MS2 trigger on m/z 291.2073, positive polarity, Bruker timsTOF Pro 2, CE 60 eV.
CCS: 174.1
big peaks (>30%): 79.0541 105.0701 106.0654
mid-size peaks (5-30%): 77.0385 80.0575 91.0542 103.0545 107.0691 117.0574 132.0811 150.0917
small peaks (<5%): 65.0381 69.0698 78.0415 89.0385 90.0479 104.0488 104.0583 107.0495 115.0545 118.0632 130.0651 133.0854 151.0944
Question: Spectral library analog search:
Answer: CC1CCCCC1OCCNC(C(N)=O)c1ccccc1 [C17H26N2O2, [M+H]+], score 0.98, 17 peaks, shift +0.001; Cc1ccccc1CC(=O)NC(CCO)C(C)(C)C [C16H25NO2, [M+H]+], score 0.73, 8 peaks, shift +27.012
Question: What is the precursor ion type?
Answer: [M+H]+
Question: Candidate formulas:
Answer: C10H26N8S (-0.3 ppm), C14H27FN2O3 (-1.9 ppm), C17H26N2O2 (+2.1 ppm), C14H30N2O2S (-9.6 ppm); 8 CHNOPSFCl formulas within 10 ppm
Question: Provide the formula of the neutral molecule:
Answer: C17H26N2O2
Question: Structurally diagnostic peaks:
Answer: 91.0542 = benzyl/tropylium; 77.0385 = phenyl
Question: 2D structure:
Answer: NC(=O)C(NCCOC1CCCCCC1)c1ccccc1
